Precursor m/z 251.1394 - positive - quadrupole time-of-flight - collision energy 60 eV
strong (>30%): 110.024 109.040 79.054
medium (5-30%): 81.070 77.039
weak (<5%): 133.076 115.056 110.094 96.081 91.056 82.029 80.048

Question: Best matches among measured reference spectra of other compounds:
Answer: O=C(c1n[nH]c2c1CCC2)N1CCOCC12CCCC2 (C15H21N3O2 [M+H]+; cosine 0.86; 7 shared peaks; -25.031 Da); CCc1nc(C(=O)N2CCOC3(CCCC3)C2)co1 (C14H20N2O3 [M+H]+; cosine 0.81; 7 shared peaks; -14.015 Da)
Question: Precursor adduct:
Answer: [M+H]+
Question: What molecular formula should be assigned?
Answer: C13H18N2O3
Question: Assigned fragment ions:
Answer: 110.024 C5H4NO2+, 109.040 C5H5N2O+, 81.070 C6H9+, 79.054 C6H7+, 77.039 C6H5+
Question: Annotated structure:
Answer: o1nc(C(=O)N2CCOC3CCCCC32)cc1C
